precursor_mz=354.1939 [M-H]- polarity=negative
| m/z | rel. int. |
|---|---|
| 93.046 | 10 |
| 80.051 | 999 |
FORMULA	C19H25N5O2
FRAGMENTS	80.051 C5H6N-
SMILES	Cc1[nH]ccc1C(=O)NCC1CCC(=O)N(C2CC2)C1c1nccn1C
INSTRUMENT	Bruker timsTOF Pro 2
COLLISION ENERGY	60 eV
CCS	184.2
